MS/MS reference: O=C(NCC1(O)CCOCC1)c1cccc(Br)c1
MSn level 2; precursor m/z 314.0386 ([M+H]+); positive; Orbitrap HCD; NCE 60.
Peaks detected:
43.0180:82[C2H3O+] 67.0543:37[C5H7+] 69.0700:138[C5H9+] 79.0544:87[C6H7+] 94.0415:42[C6H6O+] 97.0650:428[C6H9O+] 172.9606:214 182.9451:999
